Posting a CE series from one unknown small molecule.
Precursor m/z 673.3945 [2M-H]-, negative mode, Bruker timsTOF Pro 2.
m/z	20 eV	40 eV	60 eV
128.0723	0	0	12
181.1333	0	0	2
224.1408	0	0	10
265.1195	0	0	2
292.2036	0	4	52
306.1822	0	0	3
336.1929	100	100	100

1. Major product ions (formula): 336.1929 C17H26N3O4-, 292.2036 C16H26N3O2-, 128.0723 C6H10NO2-
2. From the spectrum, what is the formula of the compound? C17H27N3O4
3. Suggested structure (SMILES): CC1(C(=O)O)CCN(C(=O)C2CCCN(C(=O)N3CCCC3)C2)C1
